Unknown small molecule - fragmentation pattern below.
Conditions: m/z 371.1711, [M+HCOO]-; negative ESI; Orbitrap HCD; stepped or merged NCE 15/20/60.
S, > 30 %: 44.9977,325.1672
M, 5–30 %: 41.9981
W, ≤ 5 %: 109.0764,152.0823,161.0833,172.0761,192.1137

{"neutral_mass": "326.1743", "precursor_ion": "C19H23N4O4-", "fragments": "325.1672 C18H21N4O2-, 172.0761 C11H10NO-, 41.9981 CNO-", "neutral_losses": "CH2O2 (formic acid from the adduct) to 325.1672", "diagnostic_ions": "41.9981 = cyanate", "formula": "C18H22N4O2", "rdbe": "10", "groups": "amide, lactam, benzene ring, pyrazole", "smiles": "c1ccccc1C1NC(=O)CCC1NC(=O)c1cn(C)nc1CC", "name": "rac-3-ethyl-1-methyl-N-[(2R,3S)-6-oxo-2-phenylpiperidin-3-yl]-1H-pyrazole-4-carboxamide"}
